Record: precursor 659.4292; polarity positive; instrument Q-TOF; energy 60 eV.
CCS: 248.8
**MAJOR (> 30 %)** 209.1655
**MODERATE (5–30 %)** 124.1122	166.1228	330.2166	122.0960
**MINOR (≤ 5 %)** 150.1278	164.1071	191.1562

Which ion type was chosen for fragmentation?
[2M+H]+
What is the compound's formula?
C19H27N3O2
Proposed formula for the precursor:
C38H55N6O4+
Groups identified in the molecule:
amide; secondary amine; benzene ring; pyrrolidine
Resolved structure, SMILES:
CC(=O)N1CC2CCCC(NC(C)C(=O)Nc3ccccc3)C2C1
